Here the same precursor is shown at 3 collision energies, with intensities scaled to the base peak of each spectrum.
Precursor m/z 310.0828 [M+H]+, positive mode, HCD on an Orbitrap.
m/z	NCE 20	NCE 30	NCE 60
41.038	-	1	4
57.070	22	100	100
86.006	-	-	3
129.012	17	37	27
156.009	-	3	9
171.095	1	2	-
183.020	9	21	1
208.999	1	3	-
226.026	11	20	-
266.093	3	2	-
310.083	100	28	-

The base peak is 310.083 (C11H15F3N3O2S+) when the collision energy is low and 57.070 (C4H9+) when it is high.
Key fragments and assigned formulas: 226.026 C6H7F3N3OS+, 183.020 C5H6F3N2S+, 129.012 C4H5N2OS+, 57.070 C4H9+. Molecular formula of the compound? C11H14F3N3O2S. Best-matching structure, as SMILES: CC(C)(C)C(=O)NC1(C(F)(F)F)N=C2SCCN2C1=O.
